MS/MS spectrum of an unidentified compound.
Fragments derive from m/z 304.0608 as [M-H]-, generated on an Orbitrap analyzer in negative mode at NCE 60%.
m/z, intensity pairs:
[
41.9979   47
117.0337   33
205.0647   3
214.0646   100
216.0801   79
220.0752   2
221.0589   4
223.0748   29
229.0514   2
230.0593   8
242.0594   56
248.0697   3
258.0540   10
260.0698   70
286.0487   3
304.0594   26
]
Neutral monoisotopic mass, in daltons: 305.0688
Annotated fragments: 260.0698 C17H10NO2-; 242.0594 C17H8NO-; 216.0801 C16H10N-; 214.0646 C16H8N-; 41.9979 CNO-
Assign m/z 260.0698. C17H10NO2-
Q: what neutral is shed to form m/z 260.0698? CO2
Diagnostic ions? 41.9979 = cyanate
Best-fit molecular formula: C18H11NO4
What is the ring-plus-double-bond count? 14
Functional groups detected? imide, phenol, benzene ring
Please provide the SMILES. O=C1NC(=O)c2c(O)c(-c3ccccc3)c(O)c3cccc1c23
